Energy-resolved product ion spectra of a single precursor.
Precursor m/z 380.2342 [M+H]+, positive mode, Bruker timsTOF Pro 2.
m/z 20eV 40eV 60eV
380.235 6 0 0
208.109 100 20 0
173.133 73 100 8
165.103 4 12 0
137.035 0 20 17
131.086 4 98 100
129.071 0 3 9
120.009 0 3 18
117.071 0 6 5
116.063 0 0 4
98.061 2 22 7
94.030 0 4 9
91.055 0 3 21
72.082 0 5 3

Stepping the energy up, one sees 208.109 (C10H14N3O2+) lose its lead to 131.086 (C10H11+).
{"formula": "C23H29N3O2", "smiles": "CC(C)c1ccc2c(c1)C(NC(=O)c1c[nH]c(C(=O)N3CCCC3)c1)CCC2"}
